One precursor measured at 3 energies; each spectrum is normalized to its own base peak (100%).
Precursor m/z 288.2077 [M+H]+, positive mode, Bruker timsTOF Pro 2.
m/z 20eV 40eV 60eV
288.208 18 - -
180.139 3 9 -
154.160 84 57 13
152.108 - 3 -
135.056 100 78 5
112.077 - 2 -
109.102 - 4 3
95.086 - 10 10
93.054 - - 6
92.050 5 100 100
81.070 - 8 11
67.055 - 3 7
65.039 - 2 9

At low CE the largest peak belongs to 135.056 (C7H7N2O+); by high CE, 92.050 (C6H6N+) is largest.
1. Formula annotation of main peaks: 154.160 C10H20N+, 135.056 C7H7N2O+, 92.050 C6H6N+, 81.070 C6H9+
2. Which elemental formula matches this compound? C17H25N3O
3. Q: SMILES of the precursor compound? C1CCCC2(C1)CCN(C(=O)NCc1ccccn1)CC2
